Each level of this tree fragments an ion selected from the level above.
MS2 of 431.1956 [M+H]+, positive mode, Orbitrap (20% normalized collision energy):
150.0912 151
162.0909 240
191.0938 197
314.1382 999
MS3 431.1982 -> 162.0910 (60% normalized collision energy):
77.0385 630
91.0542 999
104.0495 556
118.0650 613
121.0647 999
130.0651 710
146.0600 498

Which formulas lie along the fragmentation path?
C26H27N2O4+ -(C16H15NO3)-> C10H12NO+
Question: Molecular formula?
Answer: C26H26N2O4
Question: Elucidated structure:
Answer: COc1ccc(OCC(=O)NCC(c2ccc(OC)cc2)c2c[nH]c3ccccc23)cc1
